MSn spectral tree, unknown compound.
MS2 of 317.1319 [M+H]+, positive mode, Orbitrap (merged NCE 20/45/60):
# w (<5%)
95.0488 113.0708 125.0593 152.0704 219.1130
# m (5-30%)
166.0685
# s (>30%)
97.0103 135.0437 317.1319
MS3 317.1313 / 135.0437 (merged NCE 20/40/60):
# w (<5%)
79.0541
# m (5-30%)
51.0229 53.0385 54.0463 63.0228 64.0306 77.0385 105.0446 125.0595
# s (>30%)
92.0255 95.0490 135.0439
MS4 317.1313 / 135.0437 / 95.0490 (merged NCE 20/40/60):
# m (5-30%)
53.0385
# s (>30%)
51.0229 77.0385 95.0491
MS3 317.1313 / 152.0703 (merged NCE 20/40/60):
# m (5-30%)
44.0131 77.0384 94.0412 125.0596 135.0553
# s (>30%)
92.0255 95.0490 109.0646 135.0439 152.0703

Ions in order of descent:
C17H21N2O2S+, minus C9H14N2S gives C8H7O2+, minus C2O gives C6H7O+
C17H21N2O2S+, minus C9H11NS gives C8H10NO2+
- What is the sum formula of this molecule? C17H20N2O2S
- Structure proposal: COc1ccc(C(=O)NC2CCN(Cc3ccsc3)C2)cc1
